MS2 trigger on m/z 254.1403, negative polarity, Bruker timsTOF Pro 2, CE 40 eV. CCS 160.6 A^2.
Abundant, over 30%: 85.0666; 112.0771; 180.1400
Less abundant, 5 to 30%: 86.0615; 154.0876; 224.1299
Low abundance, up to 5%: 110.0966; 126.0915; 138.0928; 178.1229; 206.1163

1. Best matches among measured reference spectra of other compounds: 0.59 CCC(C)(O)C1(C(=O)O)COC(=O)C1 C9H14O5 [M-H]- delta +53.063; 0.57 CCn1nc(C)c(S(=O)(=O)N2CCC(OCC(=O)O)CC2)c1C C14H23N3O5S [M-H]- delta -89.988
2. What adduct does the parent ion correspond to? [M-H]-
3. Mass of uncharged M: 255.1471
4. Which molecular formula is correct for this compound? C13H21NO4
5. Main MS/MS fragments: 180.1400 C11H18NO-; 112.0771 C6H10NO-; 85.0666 C5H9O-
6. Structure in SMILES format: CC(C)(CO)C(=O)NC1CC2CC(C(=O)O)CC21
7. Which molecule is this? rac-(1R,5R,6S)-6-(3-hydroxy-2,2-dimethylpropanamido)bicyclo[3.2.0]heptane-3-carboxylic acid
